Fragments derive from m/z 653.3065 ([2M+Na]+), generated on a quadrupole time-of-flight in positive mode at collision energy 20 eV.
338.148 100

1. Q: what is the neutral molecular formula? C17H21N3O3
